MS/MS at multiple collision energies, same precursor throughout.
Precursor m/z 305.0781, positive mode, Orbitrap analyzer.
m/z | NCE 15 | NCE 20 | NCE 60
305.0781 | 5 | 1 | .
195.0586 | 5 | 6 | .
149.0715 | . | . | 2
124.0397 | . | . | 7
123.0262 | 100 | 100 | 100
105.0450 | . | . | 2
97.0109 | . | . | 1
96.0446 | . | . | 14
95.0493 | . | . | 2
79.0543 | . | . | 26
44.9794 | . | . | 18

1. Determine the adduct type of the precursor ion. [M+H]+
2. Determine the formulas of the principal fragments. 123.0262 C7H7S+, 96.0446 C5H6NO+, 44.9794 CHS+
3. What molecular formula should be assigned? C15H16N2OS2
4. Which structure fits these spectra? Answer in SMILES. O=C(c1ccccn1)N1CCSC(c2cccs2)CC1
